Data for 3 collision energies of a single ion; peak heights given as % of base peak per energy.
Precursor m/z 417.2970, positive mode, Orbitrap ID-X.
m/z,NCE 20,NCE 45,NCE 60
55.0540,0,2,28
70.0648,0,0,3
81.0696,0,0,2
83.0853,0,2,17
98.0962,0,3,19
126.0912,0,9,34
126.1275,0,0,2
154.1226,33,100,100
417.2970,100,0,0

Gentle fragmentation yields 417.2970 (C22H37N6O2+) as the main ion, while stronger fragmentation makes 154.1226 (C9H16NO+) the main ion.
What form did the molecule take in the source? [M+H]+. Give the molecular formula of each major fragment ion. 154.1226 C9H16NO+; 126.0912 C7H12NO+; 98.0962 C6H12N+; 83.0853 C6H11+; 55.0540 C4H7+. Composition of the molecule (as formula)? C22H36N6O2. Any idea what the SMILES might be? NC(=O)C1CCN(c2nnc(C3CCCC3)n2CCC(=O)N2CCCCCC2)CC1.
